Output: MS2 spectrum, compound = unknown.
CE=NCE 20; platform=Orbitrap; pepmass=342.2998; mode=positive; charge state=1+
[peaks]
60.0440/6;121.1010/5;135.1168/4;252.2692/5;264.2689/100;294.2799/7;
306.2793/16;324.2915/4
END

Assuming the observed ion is [M+H]+, M is 342.2998 - 1.0073 = 341.2925 Da.
With 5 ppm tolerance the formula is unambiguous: C20H39NO3 (-1.4 ppm, RDBE 2).
Which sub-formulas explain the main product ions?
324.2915 C20H38NO2+, loss of water (H2O)
306.2793 C20H36NO+, loss of two waters (H4O2)
294.2799 C19H36NO+, loss of CH4O2
264.2689 C18H34N+, loss of C2H6O3; d18:1 sphingoid base
252.2692 C17H34N+, loss of C3H6O3
121.1010 C9H13+, loss of C11H27NO3
60.0440 C2H6NO+, loss of C18H34O2
Conclusion: N-acetylsphingosine, C20H39NO3, CCCCCCCCCCCCCC=CC(O)C(CO)NC(C)=O.
